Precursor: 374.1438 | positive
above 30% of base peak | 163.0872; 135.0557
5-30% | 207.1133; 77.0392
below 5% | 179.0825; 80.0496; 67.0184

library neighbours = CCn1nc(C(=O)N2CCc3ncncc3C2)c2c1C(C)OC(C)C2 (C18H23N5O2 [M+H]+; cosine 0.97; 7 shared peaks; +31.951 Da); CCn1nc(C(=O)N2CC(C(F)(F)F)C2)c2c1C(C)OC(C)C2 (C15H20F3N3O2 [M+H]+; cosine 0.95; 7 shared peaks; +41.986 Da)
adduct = [M+H]+
neutral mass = 373.1362
formula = C15H18F3N5O3
precursor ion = C15H19F3N5O3+
fragments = 207.1133 C11H15N2O2+, 135.0557 C7H7N2O+
rdbe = 8
smiles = CCn1nc(C(=O)NCc2nc(C(F)(F)F)no2)c2c1C(C)OC(C)C2
instrument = Bruker timsTOF Pro 2
collision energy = 60 eV
ccs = 185.5
